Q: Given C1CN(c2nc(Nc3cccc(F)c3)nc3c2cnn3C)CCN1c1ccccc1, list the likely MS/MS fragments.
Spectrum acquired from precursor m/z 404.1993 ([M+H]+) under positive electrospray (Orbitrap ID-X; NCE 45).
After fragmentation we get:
LARGE (>30%): 285.126 [C14H14FN6+]
MEDIUM (5-30%): 120.080 [C8H10N+] / 311.142 [C16H16FN6+]
SMALL (<5%): 44.049 [C2H6N+] / 104.049 [C7H6N+] / 118.064 [C8H8N+] / 146.096 [C10H12N+] / 242.083 [C12H9FN5+]
